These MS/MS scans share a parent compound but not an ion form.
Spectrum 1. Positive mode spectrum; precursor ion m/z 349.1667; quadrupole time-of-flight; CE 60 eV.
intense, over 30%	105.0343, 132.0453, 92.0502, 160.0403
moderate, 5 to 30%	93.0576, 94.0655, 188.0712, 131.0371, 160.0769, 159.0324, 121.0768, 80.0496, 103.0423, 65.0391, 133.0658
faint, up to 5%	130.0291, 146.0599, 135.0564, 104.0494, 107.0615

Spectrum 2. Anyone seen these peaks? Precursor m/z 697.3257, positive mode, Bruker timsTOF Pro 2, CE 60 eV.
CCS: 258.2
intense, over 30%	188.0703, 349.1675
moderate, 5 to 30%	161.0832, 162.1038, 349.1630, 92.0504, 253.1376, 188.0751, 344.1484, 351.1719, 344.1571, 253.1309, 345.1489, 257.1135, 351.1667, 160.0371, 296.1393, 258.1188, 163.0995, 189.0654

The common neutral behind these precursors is 348.1594 from 349.1667 as [M+H]+; 348.1592 from 697.3257 as [2M+H]+.
Which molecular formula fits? C20H20N4O2. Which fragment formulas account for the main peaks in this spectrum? from the [M+H]+ precursor, 160.0403 C9H6NO2+, 132.0453 C8H6NO+, 94.0655 C6H8N+, 93.0576 C6H7N+, 92.0502 C6H6N+. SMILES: CCOc1ccc2cc(C(=O)N(CCC#N)Cc3cccnc3)[nH]c2c1.
